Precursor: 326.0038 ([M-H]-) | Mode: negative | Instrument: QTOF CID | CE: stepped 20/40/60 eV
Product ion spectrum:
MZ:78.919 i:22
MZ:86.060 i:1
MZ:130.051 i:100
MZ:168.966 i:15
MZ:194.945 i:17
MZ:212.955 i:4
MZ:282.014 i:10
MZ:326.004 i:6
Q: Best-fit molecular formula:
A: C13H14BrNO4
Q: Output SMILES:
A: O=C(O)C1COCCN1C(=O)Cc1cccc(Br)c1
